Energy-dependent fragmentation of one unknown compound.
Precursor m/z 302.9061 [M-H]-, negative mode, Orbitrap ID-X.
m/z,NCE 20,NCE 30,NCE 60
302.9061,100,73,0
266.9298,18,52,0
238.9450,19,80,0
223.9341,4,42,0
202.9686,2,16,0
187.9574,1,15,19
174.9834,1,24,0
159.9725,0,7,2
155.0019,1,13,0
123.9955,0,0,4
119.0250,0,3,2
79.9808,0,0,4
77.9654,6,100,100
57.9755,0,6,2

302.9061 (C6H5Cl2N2O4S2-) is most intense at low collision energy but is overtaken by 77.9654 (NO2S-) at high collision energy.
Determine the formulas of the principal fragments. 266.9298 C6H4ClN2O4S2-, 223.9341 C6H4Cl2NO2S-, 187.9574 C6H3ClNO2S-, 77.9654 NO2S-
Neutral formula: C6H6Cl2N2O4S2
Structure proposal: NS(=O)(=O)c1cc(Cl)c(Cl)c(S(N)(=O)=O)c1
Molecule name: dichlorphenamide
